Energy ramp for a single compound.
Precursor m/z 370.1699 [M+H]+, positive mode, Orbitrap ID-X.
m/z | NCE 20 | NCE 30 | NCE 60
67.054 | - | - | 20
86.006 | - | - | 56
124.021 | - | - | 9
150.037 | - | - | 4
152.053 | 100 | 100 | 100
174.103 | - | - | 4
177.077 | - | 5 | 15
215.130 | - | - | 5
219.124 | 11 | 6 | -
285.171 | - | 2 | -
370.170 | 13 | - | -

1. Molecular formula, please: C19H23N5OS
2. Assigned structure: n1c(C)cc(C(=O)NC2(c3nccs3)CCCC2)c2cnn(C(C)C)c12
